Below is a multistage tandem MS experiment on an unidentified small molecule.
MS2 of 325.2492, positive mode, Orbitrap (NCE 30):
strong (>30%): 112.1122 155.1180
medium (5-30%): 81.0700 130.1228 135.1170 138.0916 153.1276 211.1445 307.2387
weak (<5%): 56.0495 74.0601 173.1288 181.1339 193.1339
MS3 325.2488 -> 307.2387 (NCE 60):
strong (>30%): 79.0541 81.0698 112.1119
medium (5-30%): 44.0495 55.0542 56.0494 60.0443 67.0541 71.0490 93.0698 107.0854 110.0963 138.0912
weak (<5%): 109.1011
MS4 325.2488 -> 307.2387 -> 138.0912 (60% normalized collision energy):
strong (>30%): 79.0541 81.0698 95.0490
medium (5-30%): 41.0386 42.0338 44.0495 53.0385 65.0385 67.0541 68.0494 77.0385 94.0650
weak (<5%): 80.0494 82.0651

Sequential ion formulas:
C18H33N2O3+ -(H2O)-> C18H31N2O2+ -(C10H19NO)-> C8H12NO+
adduct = [M+H]+
formula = C18H32N2O3
smiles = CN(CC1(O)CCCC1)C(=O)NC1CCOC2(CCCCC2)C1
